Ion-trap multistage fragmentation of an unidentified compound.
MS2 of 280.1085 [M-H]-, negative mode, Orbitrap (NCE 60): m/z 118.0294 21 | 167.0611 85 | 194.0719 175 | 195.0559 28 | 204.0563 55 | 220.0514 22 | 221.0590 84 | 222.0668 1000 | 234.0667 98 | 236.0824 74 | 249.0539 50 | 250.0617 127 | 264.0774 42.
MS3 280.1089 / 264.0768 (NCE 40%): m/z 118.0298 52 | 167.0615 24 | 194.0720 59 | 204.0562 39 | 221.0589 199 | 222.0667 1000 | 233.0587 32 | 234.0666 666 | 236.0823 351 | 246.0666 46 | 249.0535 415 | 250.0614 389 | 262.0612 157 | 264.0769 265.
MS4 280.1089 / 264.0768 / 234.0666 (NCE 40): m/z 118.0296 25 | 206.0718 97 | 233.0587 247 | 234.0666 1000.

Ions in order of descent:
C16H14N3O2-, minus CH4 gives C15H10N3O2-, minus CH2O gives C14H8N3O-
{"formula": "C16H15N3O2", "smiles": "COc1cc2ncnc(Nc3ccccc3)c2cc1OC"}
